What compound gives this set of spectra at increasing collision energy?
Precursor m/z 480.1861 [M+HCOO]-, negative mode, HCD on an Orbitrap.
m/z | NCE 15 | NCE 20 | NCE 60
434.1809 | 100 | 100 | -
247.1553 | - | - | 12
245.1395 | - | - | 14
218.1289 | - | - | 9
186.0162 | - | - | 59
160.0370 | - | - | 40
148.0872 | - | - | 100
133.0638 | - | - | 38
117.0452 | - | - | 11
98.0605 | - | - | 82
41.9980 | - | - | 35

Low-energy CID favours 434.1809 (C21H23F3N5O2-), whereas high-energy CID favours 148.0872 (C8H10N3-).
{"fragments": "434.1809 C21H23F3N5O2-, 247.1553 C13H19N4O-, 245.1395 C13H17N4O-, 148.0872 C8H10N3-, 133.0638 C7H7N3-, 117.0452 C7H5N2-, 98.0605 C5H8NO-, 41.9980 CNO-", "formula": "C21H24F3N5O2", "smiles": "Cn1c(CNC(=O)C2CCC2)nc2c1CN(C(=O)Nc1ccc(C(F)(F)F)cc1)CC2"}
